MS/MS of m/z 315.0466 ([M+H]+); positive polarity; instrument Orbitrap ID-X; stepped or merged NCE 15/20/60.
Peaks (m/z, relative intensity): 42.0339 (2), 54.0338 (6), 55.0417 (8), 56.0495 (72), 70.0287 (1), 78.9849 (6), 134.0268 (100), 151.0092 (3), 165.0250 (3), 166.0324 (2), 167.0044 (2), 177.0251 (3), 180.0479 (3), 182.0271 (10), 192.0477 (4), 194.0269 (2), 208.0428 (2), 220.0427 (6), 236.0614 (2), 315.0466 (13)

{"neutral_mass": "314.0395", "precursor_ion": "C12H15N2O4S2+", "fragments": "182.0271 C8H8NO2S+, 134.0268 C4H8NO2S+, 56.0495 C3H6N+", "formula": "C12H14N2O4S2", "groups": "methoxy, sulfonamide, benzene ring, thiazole", "smiles": "COc1cccc2sc(OC3CN(S(C)(=O)=O)C3)nc12"}
